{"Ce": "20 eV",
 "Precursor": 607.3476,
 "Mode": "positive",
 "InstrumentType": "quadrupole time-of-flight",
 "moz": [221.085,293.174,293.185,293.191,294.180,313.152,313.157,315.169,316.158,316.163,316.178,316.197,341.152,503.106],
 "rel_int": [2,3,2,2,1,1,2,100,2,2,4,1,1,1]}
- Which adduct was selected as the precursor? [2M+Na]+
- Formula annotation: C16H24N2O3
